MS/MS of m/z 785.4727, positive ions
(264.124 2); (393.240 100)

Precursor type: [2M+H]+. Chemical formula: C22H28N6O. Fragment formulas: 393.240 C22H29N6O+. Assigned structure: c1ccc(-c2cc(N3CCC(OCCN4CCCCC4)C3)n3ncnc3n2)cc1. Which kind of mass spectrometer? Bruker timsTOF Pro 2. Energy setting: 40 eV. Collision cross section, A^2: 268.6.
